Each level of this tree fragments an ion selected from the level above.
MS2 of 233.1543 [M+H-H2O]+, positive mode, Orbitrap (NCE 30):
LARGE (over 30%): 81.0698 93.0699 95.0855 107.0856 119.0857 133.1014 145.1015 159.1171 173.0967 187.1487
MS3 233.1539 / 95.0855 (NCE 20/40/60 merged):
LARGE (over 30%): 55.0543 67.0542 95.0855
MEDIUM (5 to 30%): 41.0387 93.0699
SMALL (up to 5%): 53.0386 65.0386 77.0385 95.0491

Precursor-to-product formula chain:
C15H21O2+, minus C8H10O2 gives C7H11+
Q: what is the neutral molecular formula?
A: C15H22O3
Q: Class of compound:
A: Prenol lipids / Terpene lactones
Q: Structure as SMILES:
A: C=CC(C)(O)CCC=C(C)C1CC=C(C)C(=O)O1
